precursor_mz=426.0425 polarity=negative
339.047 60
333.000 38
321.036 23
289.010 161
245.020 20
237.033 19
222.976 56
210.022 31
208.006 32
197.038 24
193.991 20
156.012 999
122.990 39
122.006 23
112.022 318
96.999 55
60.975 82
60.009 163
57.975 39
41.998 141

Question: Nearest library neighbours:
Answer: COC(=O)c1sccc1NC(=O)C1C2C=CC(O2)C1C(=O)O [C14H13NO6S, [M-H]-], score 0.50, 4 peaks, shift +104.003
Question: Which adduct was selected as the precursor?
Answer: [M-H]-
Question: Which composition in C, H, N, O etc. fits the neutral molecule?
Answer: C16H17N3O7S2
Question: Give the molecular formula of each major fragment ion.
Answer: 339.047 C14H15N2O4S2-; 156.012 C6H6NO2S-; 122.990 C6H3OS-; 112.022 C5H6NS-; 96.999 C4H3NS-; 60.009 CH2NO2-; 57.975 CNS-; 41.998 CNO-
Question: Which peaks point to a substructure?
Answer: 41.998 = cyanate
Question: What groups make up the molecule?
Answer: carboxylic acid, amide, lactam, methoxy, carbamate, thioether, thiophene
Question: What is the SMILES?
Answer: COC1(NC(=O)Cc2cccs2)C(=O)N2C(C(=O)O)=C(COC(N)=O)CSC21
Question: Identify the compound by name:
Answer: cefoxitin
Question: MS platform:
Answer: Orbitrap ID-X
Question: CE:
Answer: stepped or merged NCE 15/20/60
